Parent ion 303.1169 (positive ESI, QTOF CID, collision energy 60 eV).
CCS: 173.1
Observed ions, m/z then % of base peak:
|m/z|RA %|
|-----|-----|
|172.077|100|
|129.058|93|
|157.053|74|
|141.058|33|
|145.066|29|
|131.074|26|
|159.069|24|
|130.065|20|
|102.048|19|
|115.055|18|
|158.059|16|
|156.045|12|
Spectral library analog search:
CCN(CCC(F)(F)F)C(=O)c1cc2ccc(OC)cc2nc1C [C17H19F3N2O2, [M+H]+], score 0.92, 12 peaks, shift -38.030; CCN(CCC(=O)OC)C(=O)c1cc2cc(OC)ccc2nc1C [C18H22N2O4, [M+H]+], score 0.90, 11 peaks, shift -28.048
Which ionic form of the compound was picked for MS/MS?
[M+H]+
Empirical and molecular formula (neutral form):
C16H18N2O2S
What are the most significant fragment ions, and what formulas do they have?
172.077 C11H10NO+, 157.053 C10H7NO+, 141.058 C10H7N+, 131.074 C9H9N+, 129.058 C9H7N+
Detected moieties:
amide, methoxy, thioether, benzene ring, pyridine
Q: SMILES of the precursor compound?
COc1ccc2cc(C(=O)N3CCSCC3)c(C)nc2c1
Which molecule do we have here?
7-methoxy-2-methyl-3-(thiomorpholine-4-carbonyl)quinoline
